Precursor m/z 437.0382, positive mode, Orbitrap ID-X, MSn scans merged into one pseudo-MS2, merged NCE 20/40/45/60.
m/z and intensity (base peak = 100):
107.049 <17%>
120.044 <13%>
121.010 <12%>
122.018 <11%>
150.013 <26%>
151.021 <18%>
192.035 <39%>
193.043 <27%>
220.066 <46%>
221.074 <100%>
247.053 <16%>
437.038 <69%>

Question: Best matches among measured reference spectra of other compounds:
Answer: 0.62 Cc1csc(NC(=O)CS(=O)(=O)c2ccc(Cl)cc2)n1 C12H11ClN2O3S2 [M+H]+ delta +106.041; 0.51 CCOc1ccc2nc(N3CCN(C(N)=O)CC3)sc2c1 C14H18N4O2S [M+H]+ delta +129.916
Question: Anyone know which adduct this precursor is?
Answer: [M+H]+
Question: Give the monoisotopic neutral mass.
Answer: 436.0318
Question: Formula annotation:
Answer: C19H17ClN2O4S2
Question: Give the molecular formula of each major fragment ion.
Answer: 221.074 C11H13N2OS+; 220.066 C11H12N2OS+; 192.035 C9H8N2OS+
Question: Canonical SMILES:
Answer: CCOc1ccc(-c2csc(NC(=O)CS(=O)(=O)c3ccc(Cl)cc3)n2)cc1
